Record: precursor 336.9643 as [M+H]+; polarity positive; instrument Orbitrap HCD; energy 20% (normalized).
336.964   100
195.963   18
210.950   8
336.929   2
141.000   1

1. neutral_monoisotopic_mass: 335.9568
2. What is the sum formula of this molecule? C13H9BrN2O2S
3. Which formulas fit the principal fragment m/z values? 195.963 C7H5BrN2+
4. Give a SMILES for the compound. O=S(=O)(c1ccccc1)n1ccc2cc(Br)cnc21
